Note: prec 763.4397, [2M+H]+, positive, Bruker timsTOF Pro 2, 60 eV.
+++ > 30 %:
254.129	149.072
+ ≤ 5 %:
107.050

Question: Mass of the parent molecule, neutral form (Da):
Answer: 381.2165
Question: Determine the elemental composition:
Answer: C21H27N5O2
Question: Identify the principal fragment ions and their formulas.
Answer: 254.129 C15H16N3O+; 149.072 C8H9N2O+
Question: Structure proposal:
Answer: CC(=O)N1CCN(Cc2ccc(NC(=O)c3cc(C4CC4)n(C)n3)cc2)CC1
Question: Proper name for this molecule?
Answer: N-{4-[(4-acetylpiperazin-1-yl)methyl]phenyl}-5-cyclopropyl-1-methyl-1H-pyrazole-3-carboxamide
